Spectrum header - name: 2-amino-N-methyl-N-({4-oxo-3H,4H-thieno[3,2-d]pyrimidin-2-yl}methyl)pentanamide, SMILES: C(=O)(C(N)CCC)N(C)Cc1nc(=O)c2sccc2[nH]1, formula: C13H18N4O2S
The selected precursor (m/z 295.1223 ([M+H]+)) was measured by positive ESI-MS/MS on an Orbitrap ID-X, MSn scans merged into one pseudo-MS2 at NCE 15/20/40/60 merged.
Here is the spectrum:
m/z (Th)  height  Ion
295.123  5  C13H19N4O2S+
206.038  36  C9H8N3OS+
196.054  100  C8H10N3OS+
153.012  74  C6H5N2OS+
138.001  4
135.985  10  C6H2NOS+
135.001  6  C6H3N2S+
126.001  15
110.006  6
98.006  13
72.081  20  C4H10N+
70.995  9
64.018  11  C4H2N+
54.034  4  C3H4N+
44.050  24  C2H6N+
42.034  2  C2H4N+
